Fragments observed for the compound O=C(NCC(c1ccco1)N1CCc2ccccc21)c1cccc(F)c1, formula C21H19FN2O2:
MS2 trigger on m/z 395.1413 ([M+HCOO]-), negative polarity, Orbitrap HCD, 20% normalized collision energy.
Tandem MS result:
44.9977:100
138.0355:8 (C7H5FNO-)
349.1356:98 (C21H18FN2O2-)
